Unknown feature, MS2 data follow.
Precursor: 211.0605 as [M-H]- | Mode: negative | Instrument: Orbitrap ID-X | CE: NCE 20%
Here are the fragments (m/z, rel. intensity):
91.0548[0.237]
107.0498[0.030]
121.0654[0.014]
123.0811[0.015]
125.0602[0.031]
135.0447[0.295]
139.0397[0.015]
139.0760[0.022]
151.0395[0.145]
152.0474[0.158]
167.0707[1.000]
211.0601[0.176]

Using [M-H]-, the arithmetic 211.0605 + 1.0073 gives 212.0678 Da for M.
5 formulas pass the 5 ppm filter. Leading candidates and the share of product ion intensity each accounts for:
C8H14F2O2S -2.3 ppm, 71%
C11H13FOS +3.1 ppm, 15%
C10H12O5 -3.3 ppm, 100%
Formula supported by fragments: C10H12O5, -3.3 ppm, RDBE 5.
Sub-formulas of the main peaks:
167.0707 C9H11O3-, loss of carbon dioxide (CO2)
152.0474 C8H8O3-, loss of C2H3O2
151.0395 C8H7O3-, loss of acetic acid (C2H4O2)
135.0447 C8H7O2-, loss of C2H4O3
125.0602 C7H9O2-, loss of C3H2O3
91.0548 C7H7-, loss of C3H4O5
Substructures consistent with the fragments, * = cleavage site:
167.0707 *CC(C)c1cc(OC)cc(=O)o1
152.0474 *C(C)c1cc(OC)cc(=O)o1
151.0395 *C(C)c1cc(OC)cc(=O)o1
135.0447 *CC(C)c1cc(*)cc(=O)o1
Annotation: COc1cc(C(C)CC(=O)O)oc(=O)c1, C10H12O5
